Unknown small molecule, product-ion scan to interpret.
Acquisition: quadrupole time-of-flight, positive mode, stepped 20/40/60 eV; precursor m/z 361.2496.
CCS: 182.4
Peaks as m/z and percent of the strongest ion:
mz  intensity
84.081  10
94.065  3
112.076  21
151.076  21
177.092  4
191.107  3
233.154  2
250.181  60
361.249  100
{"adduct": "[M+H]+", "precursor_ion": "C21H33N2O3+", "formula": "C21H32N2O3", "rdbe": "7", "smiles": "COc1ccc(CCC2CCCCN2C(=O)C2CCNCC2)cc1OC"}
